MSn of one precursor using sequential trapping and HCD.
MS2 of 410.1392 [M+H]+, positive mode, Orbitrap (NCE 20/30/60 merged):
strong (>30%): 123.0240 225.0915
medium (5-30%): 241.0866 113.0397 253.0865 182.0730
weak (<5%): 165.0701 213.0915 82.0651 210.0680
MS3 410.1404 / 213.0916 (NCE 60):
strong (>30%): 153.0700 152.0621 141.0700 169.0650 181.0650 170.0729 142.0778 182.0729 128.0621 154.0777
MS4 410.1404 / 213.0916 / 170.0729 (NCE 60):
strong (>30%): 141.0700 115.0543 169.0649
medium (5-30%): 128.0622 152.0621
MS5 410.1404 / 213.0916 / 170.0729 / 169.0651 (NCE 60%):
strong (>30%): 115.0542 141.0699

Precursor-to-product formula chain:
C23H21FNO5+, minus C9H8FNO3 gives C14H13O2+, minus C2H3O gives C12H10O+, minus H gives C12H9O+
Formula: C23H20FNO5
Class: Benzenoids / Naphthalenes
Smiles: COc1ccc2cc(OCC3(C(=O)O)CN(C(=O)c4ccc(F)cc4)C3)ccc2c1
